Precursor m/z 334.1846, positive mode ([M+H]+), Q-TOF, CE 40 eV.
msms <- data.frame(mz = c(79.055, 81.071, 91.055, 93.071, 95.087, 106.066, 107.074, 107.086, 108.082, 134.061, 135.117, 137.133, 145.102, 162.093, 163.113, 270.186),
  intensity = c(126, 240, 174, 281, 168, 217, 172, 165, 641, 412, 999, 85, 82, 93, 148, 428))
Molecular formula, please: C19H27NO2S. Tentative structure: C[S+]([O-])Cc1cccc(NC(=O)C2CCC3CCCCC3C2)c1. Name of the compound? N-[3-(methanesulfinylmethyl)phenyl]-decahydronaphthalene-2-carboxamide.
